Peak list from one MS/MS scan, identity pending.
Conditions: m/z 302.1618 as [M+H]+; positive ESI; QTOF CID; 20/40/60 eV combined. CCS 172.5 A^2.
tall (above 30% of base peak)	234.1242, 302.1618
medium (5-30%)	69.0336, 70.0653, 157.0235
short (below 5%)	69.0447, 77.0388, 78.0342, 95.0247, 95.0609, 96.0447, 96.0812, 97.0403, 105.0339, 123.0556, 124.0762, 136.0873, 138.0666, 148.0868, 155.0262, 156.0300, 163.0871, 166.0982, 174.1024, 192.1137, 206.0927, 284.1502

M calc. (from [M+H]+): 302.1618 - 1.0073 = 301.1545 Da
Filtering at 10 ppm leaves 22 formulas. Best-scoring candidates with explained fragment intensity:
C10H22F3N5S -0.9 ppm, 67%
C15H19N5O2 +2.2 ppm, 92%
C10H20ClN9 +5.0 ppm, 83%
C10H19F4N5O +6.5 ppm, 63%
C15H19N5O2 accounts for m/z 284.1502 as C15H18N5O+, something the runner-up C10H20ClN9 cannot do.
Looks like C15H19N5O2 is the answer: fragments fit, +2.2 ppm, RDBE 9.
Fragment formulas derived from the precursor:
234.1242 C12H16N3O2+, loss of C3H4N2
163.0871 C9H11N2O+, loss of C6H9N3O
138.0666 C6H8N3O+, loss of C9H12N2O
124.0762 C7H10NO+, loss of C8H10N4O
95.0609 C5H7N2+, loss of C10H13N3O2
70.0653 C4H8N+, loss of C11H12N4O2; pyrrolinium (proline/pyrrolidine immonium)
69.0336 C4H5O+, loss of C11H15N5O
Best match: n1c(C2CCCN2C(=O)CCn2ccnc2)noc1C1CC1 [C15H19N5O2]
